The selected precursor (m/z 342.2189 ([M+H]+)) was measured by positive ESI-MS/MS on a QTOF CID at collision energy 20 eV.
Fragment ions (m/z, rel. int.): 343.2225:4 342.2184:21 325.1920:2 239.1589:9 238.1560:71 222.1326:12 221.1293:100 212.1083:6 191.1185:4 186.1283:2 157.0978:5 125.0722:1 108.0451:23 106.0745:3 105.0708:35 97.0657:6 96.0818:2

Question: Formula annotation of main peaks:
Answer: 238.1560 C12H20N3O2+, 221.1293 C12H17N2O2+, 105.0708 C8H9+
Question: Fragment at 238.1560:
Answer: C12H20N3O2+
Question: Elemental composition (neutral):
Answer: C20H27N3O2
Question: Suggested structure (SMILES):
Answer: C1(CNC(=O)c2cccn2C)(NC(C)c2ccccc2)CCOCC1
